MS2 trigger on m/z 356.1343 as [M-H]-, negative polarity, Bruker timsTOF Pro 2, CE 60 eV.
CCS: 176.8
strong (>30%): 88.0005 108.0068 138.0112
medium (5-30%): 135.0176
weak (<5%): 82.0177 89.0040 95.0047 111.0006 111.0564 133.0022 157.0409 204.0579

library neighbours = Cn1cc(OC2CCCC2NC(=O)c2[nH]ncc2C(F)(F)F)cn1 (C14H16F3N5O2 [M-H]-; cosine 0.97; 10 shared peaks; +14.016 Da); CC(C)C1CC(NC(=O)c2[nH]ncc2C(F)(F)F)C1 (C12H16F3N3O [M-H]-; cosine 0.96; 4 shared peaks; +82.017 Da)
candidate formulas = C15H18F3N5O2 (+0.9 ppm), C15H21F2N5OS (-5.4 ppm), C15H27ClF2NO2P (-5.7 ppm), C21H16FN5 (+7.3 ppm), C13H20FN7O2S (+9.1 ppm); 64 CHNOPSFCl formulas within 10 ppm
formula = C15H18F3N5O2
smiles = CCn1cc(OC2CCCC2NC(=O)c2[nH]ncc2C(F)(F)F)cn1
